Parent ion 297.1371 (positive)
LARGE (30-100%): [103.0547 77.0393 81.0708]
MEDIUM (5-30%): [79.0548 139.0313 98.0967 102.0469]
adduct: [M+H]+
formula: C15H21ClN2O2
fragments: 139.0313 C8H8Cl+, 103.0547 C8H7+, 81.0708 C6H9+, 79.0548 C6H7+, 77.0393 C6H5+
groups: alcohol, urea, benzene ring, aryl chloride
name: 1-[(1R)-1-(2-chlorophenyl)ethyl]-3-{[(1R,2S)-2-hydroxycyclopentyl]methyl}urea
smiles: CC(NC(=O)NCC1CCCC1O)c1ccccc1Cl
instrument: Bruker timsTOF Pro 2
collision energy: 60 eV
ccs: 167.9
